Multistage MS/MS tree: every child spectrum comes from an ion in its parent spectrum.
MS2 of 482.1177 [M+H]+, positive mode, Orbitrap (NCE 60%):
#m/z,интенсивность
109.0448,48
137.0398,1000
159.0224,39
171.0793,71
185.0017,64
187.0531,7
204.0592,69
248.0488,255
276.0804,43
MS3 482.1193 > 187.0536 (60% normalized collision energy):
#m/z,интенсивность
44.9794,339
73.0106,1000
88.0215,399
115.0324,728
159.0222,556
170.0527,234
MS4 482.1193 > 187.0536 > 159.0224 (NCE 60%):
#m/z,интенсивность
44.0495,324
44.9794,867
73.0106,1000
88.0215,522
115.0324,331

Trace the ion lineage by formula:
C24H21FN3O5S+ -(C17H10FNO3)-> C7H11N2O2S+ -(C2H4)-> C5H7N2O2S+
formula: C24H20FN3O5S
smiles: CCOC(=O)c1sc(N2C(=O)C(=O)C(=C(O)c3ccc(C)c(F)c3)C2c2cccnc2)nc1C
